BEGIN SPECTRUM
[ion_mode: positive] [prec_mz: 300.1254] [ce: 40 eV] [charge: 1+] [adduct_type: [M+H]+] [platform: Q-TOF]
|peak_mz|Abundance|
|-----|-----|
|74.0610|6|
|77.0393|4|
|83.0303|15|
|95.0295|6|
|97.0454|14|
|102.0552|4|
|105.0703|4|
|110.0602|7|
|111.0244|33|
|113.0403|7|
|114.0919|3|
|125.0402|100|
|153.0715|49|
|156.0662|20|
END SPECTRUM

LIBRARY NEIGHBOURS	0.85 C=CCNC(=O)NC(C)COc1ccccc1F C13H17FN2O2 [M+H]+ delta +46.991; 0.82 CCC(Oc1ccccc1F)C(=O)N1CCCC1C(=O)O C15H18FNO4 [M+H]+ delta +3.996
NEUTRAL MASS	299.1169
CANDIDATE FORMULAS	C17H18ClN3 (-2.7 ppm), C14H18FNO5 (+4.1 ppm), C8H19FN5O4P (+7.5 ppm), C17H17NO4 (+7.9 ppm), C16H23Cl2N (-8.8 ppm); 28 CHNOPSFCl formulas within 10 ppm
FORMULA	C14H18FNO5
RDBE	6
NAME	(2S,3R)-2-[2-(2-fluorophenoxy)butanamido]-3-hydroxybutanoic acid
SMILES	CCC(Oc1ccccc1F)C(=O)NC(C(=O)O)C(C)O
